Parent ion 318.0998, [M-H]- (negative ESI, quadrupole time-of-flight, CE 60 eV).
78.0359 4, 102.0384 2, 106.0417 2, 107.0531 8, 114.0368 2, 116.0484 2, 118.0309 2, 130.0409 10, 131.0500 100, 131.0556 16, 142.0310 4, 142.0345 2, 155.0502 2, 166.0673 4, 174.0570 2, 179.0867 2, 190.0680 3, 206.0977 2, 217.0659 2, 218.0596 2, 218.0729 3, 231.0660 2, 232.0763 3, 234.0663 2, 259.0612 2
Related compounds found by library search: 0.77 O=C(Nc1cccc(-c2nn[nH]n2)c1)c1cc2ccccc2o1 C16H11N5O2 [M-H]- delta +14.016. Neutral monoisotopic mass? 319.1069. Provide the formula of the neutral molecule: C17H13N5O2. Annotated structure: Cc1cccc2cc(C(=O)Nc3cccc(-c4nnn[nH]4)c3)oc12. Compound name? 7-methyl-N-[3-(1H-1,2,3,4-tetrazol-5-yl)phenyl]-1-benzofuran-2-carboxamide.
